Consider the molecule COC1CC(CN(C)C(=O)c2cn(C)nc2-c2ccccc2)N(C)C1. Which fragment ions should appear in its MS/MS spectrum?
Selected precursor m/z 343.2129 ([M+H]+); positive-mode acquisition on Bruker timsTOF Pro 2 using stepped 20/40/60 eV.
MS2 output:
S [over 30%]: 185.0717 [C11H9N2O+]	343.2138 [C19H27N4O2+]
M [5 to 30%]: 116.0499	128.1075 [C7H14NO+]	142.0531 [C9H6N2+]	144.0451
W [up to 5%]: 77.0387 [C6H5+]	96.0811 [C6H10N+]	128.0579	130.0659
Collision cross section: 182.2
